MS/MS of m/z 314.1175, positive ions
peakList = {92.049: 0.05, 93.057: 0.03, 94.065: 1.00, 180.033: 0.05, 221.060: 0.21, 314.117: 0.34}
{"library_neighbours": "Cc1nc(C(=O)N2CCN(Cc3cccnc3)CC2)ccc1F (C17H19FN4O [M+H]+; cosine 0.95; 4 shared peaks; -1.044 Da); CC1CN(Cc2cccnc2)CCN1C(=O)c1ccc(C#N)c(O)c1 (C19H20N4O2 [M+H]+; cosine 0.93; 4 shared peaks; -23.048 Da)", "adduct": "[M+H]+", "candidate_formulas": "C13H17ClFN5O (-1.1 ppm), C16H16ClN5 (+2.6 ppm), C12H24ClNO4S (-3.9 ppm), C17H11N7 (+8.4 ppm), C8H17F2N7O2S (-9.7 ppm); 46 CHNOPSFCl formulas within 10 ppm", "formula": "C16H16ClN5", "fragments": "221.060 C10H10ClN4+, 180.033 C8H7ClN3+, 94.065 C6H8N+, 92.049 C6H6N+", "smiles": "N1(c2ncc(C#N)cc2Cl)CCN(Cc2cccnc2)CC1", "instrument": "Bruker timsTOF Pro 2", "collision_energy": "20 eV", "ccs": "180.7"}
